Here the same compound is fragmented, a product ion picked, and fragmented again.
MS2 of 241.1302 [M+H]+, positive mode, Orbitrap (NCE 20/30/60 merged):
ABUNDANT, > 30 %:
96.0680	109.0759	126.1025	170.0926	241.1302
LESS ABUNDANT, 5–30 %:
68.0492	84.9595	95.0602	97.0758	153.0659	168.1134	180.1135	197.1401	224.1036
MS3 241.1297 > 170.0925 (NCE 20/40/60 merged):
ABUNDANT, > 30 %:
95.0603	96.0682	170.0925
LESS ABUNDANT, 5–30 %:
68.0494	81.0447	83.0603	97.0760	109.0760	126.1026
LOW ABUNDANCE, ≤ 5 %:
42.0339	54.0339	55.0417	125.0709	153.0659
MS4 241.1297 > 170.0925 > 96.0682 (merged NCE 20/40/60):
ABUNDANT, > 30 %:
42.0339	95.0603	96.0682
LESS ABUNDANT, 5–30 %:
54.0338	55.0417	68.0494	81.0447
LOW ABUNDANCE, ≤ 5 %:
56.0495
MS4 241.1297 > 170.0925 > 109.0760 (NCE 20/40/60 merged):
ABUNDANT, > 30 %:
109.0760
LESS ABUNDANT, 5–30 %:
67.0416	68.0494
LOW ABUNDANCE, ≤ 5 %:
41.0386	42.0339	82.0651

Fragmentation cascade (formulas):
C10H17N4O3+ -(C3H5NO)-> C7H12N3O2+ -(C2H4NO2)-> C5H8N2+
C10H17N4O3+ -(C3H5NO)-> C7H12N3O2+ -(CH3NO2)-> C6H9N2+
Q: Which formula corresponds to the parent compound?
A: C10H16N4O3
Q: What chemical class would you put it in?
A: Peptidomimetics / Hybrid peptides
Q: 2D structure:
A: Cn1cncc1CC(NC(=O)CCN)C(=O)O
Q: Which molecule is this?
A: Anserine
Q: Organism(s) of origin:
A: Pyropia yezoensis, Caenorhabditis elegans
